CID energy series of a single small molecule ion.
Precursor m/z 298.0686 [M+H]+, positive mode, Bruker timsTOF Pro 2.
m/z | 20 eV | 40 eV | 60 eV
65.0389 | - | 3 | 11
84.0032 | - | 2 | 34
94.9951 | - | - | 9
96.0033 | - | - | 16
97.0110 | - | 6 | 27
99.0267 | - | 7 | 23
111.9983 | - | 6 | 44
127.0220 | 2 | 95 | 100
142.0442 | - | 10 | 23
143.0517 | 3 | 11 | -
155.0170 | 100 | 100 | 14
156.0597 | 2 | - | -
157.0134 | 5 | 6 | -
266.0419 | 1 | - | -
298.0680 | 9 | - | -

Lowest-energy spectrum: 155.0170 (C7H7O2S+) on top. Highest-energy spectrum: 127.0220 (C6H7OS+) on top.
Fragments	155.0170 C7H7O2S+, 142.0442 C5H8N3S+, 127.0220 C6H7OS+, 99.0267 C5H7S+, 97.0110 C5H5S+, 96.0033 C5H4S+, 84.0032 C4H4S+
Formula	C12H15N3O2S2
Smiles	CCc1nnc(SCc2ccc(C(=O)OC)s2)n1C
Name	methyl 5-{[(5-ethyl-4-methyl-4H-1,2,4-triazol-3-yl)sulfanyl]methyl}thiophene-2-carboxylate
